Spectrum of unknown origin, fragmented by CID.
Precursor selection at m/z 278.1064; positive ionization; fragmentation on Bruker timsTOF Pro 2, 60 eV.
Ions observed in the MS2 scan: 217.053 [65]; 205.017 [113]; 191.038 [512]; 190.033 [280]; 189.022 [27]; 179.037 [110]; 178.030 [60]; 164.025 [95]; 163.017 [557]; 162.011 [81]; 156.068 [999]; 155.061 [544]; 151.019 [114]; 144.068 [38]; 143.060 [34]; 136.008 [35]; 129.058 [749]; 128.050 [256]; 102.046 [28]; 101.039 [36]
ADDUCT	[M+H]+
FORMULA	C14H16ClN3O
SMILES	CC(C)(CNc1ccnc2cc(Cl)ccc12)C(N)=O
